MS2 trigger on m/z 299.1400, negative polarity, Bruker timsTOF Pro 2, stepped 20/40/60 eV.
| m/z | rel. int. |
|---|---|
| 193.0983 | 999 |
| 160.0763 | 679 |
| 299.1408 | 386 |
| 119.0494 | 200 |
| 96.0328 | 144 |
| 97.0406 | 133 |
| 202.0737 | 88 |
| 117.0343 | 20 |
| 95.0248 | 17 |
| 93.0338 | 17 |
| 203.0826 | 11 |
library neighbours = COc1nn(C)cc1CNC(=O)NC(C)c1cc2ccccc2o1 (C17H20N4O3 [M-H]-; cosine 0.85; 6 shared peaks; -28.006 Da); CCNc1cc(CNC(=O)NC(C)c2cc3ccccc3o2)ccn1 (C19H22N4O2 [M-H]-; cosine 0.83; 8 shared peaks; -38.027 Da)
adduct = [M-H]-
neutral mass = 300.1474
formula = C17H20N2O3
smiles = C(O)C1C=CC(NC(=O)NC(C)c2cc3ccccc3o2)C1
